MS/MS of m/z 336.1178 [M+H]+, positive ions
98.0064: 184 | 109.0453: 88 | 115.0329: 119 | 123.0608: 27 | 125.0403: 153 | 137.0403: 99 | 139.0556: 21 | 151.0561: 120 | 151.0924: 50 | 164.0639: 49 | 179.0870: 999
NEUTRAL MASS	335.1104
CANDIDATE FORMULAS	C16H18FN3O2S (+0.4 ppm), C14H20F2NO4P (+2.2 ppm), C11H13N9O4 (+4.4 ppm); 67 CHNOPSFCl formulas within 10 ppm
FORMULA	C16H18FN3O2S
PRECURSOR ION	C16H19FN3O2S+
RDBE	9
SMILES	CC1(C)CC(NC(=O)NCc2cscn2)c2ccc(F)cc2O1
INSTRUMENT	Bruker timsTOF Pro 2
COLLISION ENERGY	40 eV
CCS	176.7
